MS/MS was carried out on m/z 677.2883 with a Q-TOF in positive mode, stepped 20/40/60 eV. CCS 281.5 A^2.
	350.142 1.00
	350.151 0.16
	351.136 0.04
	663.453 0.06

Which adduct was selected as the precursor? [2M+Na]+. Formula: C14H19F2N5O2.
